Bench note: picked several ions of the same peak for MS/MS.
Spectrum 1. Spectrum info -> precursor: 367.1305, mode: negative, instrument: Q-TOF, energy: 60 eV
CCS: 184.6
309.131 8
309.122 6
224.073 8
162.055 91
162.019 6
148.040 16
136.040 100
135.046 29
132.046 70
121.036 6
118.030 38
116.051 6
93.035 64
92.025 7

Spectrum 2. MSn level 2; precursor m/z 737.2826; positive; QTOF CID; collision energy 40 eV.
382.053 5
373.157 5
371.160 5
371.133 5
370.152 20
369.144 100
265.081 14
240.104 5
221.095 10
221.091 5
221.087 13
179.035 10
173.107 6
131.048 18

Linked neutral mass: 368.1378 from 367.1305 as [M-H]-, 368.1377 from 737.2826 as [2M+H]+
Elemental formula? C20H20N2O5. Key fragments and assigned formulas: from the [M-H]- precursor, 162.055 C9H8NO2-, 136.040 C7H6NO2-, 132.046 C8H6NO-, 118.030 C7H4NO-, 93.035 C6H5O-. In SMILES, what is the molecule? O=C(c1cccc(OCC(=O)O)c1)N1CCNC(=O)CC1c1ccccc1.
